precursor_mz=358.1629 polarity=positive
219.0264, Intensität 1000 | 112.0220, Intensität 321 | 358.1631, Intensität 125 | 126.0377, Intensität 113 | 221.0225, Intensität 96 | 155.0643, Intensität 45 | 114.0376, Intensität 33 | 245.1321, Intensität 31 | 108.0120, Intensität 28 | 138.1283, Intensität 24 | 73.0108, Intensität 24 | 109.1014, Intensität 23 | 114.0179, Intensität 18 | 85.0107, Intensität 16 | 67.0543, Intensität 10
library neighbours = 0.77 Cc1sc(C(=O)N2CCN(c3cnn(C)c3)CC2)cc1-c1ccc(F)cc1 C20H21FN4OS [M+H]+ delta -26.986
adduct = [M+H]+
formula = C16H27N3O2S2
fragments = 245.1321 C11H21N2O2S+; 155.0643 C7H11N2S+; 126.0377 C6H8NS+; 114.0376 C5H8NS+; 112.0220 C5H6NS+
smiles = Cc1cnc(CCN(C)S(=O)(=O)N2CCC3CCCCC3C2)s1
name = N-methyl-N-[2-(5-methyl-1,3-thiazol-2-yl)ethyl]-decahydroisoquinoline-2-sulfonamide
instrument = Bruker timsTOF Pro 2
collision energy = stepped 20/40/60 eV
ccs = 184.0
